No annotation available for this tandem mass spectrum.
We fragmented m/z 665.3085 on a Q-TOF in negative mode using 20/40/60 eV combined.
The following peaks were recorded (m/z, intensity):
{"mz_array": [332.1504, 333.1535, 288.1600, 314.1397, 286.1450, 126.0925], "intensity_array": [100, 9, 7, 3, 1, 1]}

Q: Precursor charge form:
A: [2M-H]-
Q: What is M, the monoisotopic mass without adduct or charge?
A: 333.1576
Q: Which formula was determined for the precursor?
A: C36H45N2O10-
Q: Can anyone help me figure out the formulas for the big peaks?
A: 332.1504 C18H22NO5-; 288.1600 C17H22NO3-
Q: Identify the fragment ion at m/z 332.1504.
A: C18H22NO5-
Q: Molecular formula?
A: C18H23NO5
Q: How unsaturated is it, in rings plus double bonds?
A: 8
Q: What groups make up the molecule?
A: carboxylic acid; amide; benzene ring
Q: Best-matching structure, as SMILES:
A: O=C(O)C1CCCC(C(=O)NCCc2ccc3c(c2)OCCO3)C1
